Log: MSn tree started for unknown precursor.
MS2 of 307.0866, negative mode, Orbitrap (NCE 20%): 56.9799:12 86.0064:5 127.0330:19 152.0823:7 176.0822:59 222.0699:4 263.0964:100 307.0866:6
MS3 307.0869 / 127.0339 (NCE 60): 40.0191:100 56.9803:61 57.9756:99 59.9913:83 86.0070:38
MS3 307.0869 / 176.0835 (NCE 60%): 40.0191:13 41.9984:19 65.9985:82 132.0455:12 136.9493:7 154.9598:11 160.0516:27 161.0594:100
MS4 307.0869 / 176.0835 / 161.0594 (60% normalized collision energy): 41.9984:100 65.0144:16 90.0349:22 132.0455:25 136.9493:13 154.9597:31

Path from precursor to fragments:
C13H15N4O3S-, minus C8H8N2O3 gives C5H7N2S-
Name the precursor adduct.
[M-H]-
Empirical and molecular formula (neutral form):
C13H16N4O3S
Inferred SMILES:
Cc1nn(C)c(C)c1C(=O)NCCc1nc(C(=O)O)cs1
